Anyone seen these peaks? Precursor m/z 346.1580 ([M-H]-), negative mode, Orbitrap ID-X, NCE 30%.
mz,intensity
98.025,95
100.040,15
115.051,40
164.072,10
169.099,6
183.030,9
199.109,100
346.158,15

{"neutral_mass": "347.1645", "formula": "C18H22FN3O3", "smiles": "CC(=O)NC(Cc1c[nH]c2cc(F)ccc12)C(=O)N1CCC(CO)C1"}
